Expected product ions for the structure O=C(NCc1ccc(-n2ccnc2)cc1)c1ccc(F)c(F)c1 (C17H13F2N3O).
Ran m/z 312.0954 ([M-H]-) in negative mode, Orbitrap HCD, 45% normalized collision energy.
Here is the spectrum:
41.9980;7.5|93.0139;6.0|113.0202;100.0|143.0606;19.3|198.0663;10.0|312.0947;3.3
